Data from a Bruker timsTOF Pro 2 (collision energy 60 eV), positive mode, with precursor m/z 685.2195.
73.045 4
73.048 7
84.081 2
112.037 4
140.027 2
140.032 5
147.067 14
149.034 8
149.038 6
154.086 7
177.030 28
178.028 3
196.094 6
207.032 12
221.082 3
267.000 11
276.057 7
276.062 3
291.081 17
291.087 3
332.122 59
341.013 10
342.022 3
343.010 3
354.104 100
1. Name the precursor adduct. [2M+Na]+
2. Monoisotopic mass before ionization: 331.1144
3. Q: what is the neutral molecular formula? C14H16F3N3O3
4. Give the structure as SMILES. CC(C)CN(CC(F)(F)F)C(=O)Cn1c(=O)oc2cccnc21
